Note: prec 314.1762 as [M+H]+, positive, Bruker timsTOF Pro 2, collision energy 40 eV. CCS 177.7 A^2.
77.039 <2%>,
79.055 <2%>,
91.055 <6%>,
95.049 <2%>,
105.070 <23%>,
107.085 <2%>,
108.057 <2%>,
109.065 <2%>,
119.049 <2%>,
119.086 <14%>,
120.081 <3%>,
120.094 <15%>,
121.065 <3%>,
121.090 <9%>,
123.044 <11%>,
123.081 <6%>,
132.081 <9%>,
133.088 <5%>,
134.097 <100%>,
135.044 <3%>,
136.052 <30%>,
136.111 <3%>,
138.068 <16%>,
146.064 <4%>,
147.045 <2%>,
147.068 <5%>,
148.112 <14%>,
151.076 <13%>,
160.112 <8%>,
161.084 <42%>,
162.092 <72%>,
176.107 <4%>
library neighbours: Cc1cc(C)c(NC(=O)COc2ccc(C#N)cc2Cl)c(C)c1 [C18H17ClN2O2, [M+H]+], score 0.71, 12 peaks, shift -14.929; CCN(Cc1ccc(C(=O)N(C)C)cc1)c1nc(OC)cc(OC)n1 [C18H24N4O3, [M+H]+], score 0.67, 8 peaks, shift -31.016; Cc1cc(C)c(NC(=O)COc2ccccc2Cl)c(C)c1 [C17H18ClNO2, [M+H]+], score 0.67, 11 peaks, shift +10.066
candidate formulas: C12H29ClN3O2P (+1.1 ppm), C19H23NO3 (+3.6 ppm), C13H25F2NO5 (-3.7 ppm), C17H20FN5 (-4.3 ppm), C14H23F4NO2 (+7.8 ppm); 24 CHNOPSFCl formulas within 10 ppm
formula: C19H23NO3
rdbe: 9
smiles: COc1cc(C)ccc1OCC(=O)N(C)c1ccc(C)cc1C
